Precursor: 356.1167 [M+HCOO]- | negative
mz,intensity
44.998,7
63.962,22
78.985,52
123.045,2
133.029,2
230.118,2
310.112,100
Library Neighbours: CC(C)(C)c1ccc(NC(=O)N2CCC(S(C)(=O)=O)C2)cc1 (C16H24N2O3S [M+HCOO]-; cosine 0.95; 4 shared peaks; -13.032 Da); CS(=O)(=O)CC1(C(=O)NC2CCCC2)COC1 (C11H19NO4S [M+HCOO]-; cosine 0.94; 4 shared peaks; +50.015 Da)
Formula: C15H21NO4S
Fragments: 310.112 C15H20NO4S-, 78.985 CH3O2S-, 63.962 O2S-
Neutral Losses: CH2O2 (formic acid from the adduct) to 310.112
Rdbe: 6
Groups: amide; sulfone; phenol; benzene ring
Smiles: CS(=O)(=O)C1CCCN(C(=O)Cc2ccc(O)cc2)CC1
Instrument: Orbitrap ID-X
Collision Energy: stepped or merged NCE 15/20/60
